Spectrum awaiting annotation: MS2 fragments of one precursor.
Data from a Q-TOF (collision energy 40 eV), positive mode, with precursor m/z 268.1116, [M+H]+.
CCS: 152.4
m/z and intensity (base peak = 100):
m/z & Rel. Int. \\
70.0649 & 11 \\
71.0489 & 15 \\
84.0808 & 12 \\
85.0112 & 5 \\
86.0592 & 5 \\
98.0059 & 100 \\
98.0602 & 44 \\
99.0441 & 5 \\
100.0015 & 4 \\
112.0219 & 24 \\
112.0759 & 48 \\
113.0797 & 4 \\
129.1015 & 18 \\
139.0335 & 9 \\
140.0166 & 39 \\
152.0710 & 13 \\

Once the [M+H]+ adduct is accounted for, M = 268.1116 - 1.0073 = 267.1043 Da.
Accurate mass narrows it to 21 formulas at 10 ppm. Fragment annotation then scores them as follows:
C12H17N3O2S +0.7 ppm, 89%
C9H18FN3O3S -3.6 ppm, 77%
C10H22NO3PS -5.5 ppm, 74%
C12H17N3O2S is favoured by the fragmentation data (+0.7 ppm; RDBE 6).
Fragments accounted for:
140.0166 C6H6NOS+, loss of C6H12N2O
129.1015 C6H13N2O+, loss of C6H5NOS
112.0759 C6H10NO+, loss of C6H8N2OS
112.0219 C5H6NS+, loss of C7H12N2O2
98.0602 C5H8NO+, loss of C7H10N2OS
98.0059 C4H4NS+, loss of C8H14N2O2
71.0489 C4H7O+, loss of C8H11N3OS
Candidate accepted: CN1CC(NC(=O)CCc2cncs2)CCC1=O, C12H17N3O2S.
